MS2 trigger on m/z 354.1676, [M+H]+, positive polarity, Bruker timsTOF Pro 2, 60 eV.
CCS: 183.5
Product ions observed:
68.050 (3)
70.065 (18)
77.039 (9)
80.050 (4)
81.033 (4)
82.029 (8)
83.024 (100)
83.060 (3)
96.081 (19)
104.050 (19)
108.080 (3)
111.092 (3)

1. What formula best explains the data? C17H19N7O2
2. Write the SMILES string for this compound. Cc1noc(C2CCCN2C(=O)C(C)n2nnc(-c3ccccc3)n2)n1
